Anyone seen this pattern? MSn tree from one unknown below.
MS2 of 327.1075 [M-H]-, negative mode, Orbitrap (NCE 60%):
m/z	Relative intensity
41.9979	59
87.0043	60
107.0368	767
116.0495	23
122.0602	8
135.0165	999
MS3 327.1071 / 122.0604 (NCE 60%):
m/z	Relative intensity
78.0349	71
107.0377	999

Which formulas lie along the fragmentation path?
C14H14F3N4O2-, minus C7H6F3N3O gives C7H8NO-
- What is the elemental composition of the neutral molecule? C14H15F3N4O2
- 2D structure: COc1cccc(NC(=O)NCCn2ccc(C(F)(F)F)n2)c1
